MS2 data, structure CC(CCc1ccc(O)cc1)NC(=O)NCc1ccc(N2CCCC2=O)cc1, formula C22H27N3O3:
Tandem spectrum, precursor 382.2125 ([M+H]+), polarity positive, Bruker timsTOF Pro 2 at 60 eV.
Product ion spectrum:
{174.0923, 100} C11H12NO+;{106.0660, 81} C7H8N+;{162.0920, 58} C10H12NO+;{107.0498, 33} C7H7O+;{131.0863, 22} C10H11+;{69.0337, 16} C4H5O+;{119.0738, 14} C8H9N+;{146.0967, 12} C10H12N+;{144.0814, 8} C10H10N+;{118.0660, 8} C8H8N+;{91.0549, 6} C7H7+;{145.0888, 5} C10H11N+;{77.0390, 4} C6H5+
Ion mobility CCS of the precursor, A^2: 190.4
